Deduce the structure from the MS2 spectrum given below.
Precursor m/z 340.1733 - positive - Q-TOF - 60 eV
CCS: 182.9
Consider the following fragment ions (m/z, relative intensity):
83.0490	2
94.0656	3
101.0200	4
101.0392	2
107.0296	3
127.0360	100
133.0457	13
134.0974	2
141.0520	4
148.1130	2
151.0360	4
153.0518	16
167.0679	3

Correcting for [M+H]+, the parent compound comes out at 340.1733 - 1.0073 = 339.1660 Da.
Formula: C18H23F2NO3, +4.2 ppm, RDBE 7 (one of 35 candidates at 10 ppm).
MS2 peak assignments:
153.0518 C9H7F2+, loss of C9H17NO3
151.0360 C9H5F2+, loss of C9H19NO3
141.0520 C8H7F2+, loss of C10H17NO3
127.0360 C7H5F2+, loss of C11H19NO3
94.0656 C6H8N+, loss of C12H16F2O3
These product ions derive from O=C(C(O)C1(O)CCC1)N1CCC(Cc2cc(F)ccc2F)CC1, molecular formula C18H23F2NO3.
